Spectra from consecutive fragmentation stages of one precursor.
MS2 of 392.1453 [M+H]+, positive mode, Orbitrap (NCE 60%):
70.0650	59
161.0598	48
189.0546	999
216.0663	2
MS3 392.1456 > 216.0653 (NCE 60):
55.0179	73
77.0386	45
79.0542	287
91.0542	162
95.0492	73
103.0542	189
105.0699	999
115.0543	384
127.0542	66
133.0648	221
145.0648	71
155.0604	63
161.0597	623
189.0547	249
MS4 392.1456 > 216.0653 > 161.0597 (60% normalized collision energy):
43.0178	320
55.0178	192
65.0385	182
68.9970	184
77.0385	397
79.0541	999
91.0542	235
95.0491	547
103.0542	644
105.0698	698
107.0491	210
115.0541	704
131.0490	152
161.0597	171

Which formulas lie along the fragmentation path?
C18H22N3O7+ -(C6H12N2O4)-> C12H10NO3+ -(C2HNO)-> C10H9O2+
Q: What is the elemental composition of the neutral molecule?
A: C18H21N3O7
Q: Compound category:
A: Amino acids, peptides, and analogues
Q: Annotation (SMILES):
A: Cc1c(CC(=O)NC(CCCNC(N)=O)C(=O)O)c(=O)oc2cc(O)ccc12
Q: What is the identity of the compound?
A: EiM07-20341
